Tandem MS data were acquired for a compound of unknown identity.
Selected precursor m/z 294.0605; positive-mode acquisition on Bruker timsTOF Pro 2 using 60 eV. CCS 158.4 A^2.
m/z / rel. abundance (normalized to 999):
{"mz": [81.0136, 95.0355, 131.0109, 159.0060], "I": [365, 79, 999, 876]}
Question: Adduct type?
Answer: [M+H]+
Question: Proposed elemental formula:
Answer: C12H6F3N5O
Question: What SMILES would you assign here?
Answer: c12nccc(NC(=O)c3c(F)cc(F)cc3F)n1ncn2
